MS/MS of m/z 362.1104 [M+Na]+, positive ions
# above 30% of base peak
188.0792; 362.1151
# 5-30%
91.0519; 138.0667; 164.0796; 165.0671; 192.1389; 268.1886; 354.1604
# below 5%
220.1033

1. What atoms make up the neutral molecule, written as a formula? C18H17N3O4
2. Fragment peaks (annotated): 188.0792 C8H11N3NaO+, 138.0667 C6H8N3O+
3. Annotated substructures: carboxylic acid, amide, benzene ring, furan, pyrazole
4. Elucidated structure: O=C(NCc1c(C(=O)O)oc2ccccc12)c1cnn(C2CCC2)c1
5. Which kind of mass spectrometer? Bruker timsTOF Pro 2
6. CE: 20/40/60 eV combined
7. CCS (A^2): 196.1
